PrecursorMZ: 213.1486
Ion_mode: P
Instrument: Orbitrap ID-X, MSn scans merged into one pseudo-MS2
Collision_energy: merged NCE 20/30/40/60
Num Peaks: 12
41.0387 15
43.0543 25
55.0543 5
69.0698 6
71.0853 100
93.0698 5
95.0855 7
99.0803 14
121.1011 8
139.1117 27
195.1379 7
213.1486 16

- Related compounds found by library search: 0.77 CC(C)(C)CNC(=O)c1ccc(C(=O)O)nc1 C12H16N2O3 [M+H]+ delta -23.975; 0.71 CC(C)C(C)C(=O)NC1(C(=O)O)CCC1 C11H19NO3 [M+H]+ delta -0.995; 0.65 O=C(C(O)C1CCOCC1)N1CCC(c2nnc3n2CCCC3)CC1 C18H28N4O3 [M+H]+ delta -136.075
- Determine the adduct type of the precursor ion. [M+H-H2O]+
- Computed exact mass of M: 230.1518
- Which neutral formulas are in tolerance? C12H22O4 (+0.3 ppm)
- Based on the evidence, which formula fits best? C12H22O4
- Main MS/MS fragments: 139.1117 C9H15O+, 99.0803 C6H11O+, 71.0853 C5H11+, 43.0543 C3H7+, 41.0387 C3H5+
- Class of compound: Organoheterocyclic compounds > Oxolanes
- Inferred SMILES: CCC(O)C(C)C1CCC(C(C)C(=O)O)O1
